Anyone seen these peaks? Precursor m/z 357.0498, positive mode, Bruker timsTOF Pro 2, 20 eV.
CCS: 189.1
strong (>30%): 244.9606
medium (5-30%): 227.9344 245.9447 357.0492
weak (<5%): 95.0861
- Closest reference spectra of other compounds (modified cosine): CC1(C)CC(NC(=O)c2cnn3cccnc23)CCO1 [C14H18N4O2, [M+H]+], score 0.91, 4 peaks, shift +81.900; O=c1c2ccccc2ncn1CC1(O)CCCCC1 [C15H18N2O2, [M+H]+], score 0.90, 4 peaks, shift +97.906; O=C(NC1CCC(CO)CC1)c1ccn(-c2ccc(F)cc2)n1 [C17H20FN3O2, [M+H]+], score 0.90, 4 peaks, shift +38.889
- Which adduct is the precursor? [M+H]+
- Neutral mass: 356.0420
- Candidate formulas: C10H6F2N8O5 (-1.1 ppm), C15H17ClN2O2S2 (+1.5 ppm), C17H15ClF2O2S (-6.8 ppm); 163 CHNOPSFCl formulas within 10 ppm
- Formula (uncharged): C15H17ClN2O2S2
- Fragmentation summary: 244.9606 C8H6ClN2OS2+, 227.9344 C8H3ClNOS2+, 95.0861 C7H11+
- Which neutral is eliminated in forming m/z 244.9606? C7H12O
- Enter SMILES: O=C(NC1CCC(CO)CC1)c1csc(-c2ccc(Cl)s2)n1
